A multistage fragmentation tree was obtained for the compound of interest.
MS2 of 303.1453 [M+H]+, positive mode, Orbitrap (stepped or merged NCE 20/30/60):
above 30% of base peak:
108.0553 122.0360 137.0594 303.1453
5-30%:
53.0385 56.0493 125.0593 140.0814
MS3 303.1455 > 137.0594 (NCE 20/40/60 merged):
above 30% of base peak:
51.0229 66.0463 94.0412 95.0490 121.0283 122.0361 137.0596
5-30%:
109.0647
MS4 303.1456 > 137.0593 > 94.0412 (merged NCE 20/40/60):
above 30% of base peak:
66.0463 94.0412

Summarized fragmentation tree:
C15H19N4O3+ -(C7H10N4O)-> C8H9O2+ -(C2H3O)-> C6H6O+
formula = C15H18N4O3
smiles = COc1ccccc1OCC(=O)N1CC(Cn2ccnn2)C1
